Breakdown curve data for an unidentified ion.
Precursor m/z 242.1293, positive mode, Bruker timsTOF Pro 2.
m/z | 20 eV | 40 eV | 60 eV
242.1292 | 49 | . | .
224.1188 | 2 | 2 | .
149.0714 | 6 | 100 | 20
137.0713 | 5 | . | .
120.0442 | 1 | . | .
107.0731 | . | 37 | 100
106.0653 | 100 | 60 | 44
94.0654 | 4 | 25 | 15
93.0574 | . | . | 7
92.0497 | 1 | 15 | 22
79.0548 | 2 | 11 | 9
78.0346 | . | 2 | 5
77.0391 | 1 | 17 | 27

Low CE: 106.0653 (C7H8N+) most intense. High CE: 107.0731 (C7H9N+) most intense.
By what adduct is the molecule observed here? [M+H]+. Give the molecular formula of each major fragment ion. 149.0714 C8H9N2O+, 107.0731 C7H9N+, 106.0653 C7H8N+, 94.0654 C6H8N+, 92.0497 C6H6N+, 77.0391 C6H5+. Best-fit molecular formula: C14H15N3O. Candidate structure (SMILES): Cc1ccc(CNC(=O)c2cccc(C)n2)cn1.
